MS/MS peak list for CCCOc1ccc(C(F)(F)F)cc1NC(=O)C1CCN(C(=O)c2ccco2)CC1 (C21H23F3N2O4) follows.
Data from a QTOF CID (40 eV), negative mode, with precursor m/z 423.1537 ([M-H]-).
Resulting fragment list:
**TALL, > 30 %** 176.033 202.012 363.097
**MEDIUM, 5–30 %** 156.028 175.025 240.064 381.108
**SHORT, ≤ 5 %** 136.040 186.017 267.075 269.091 285.087
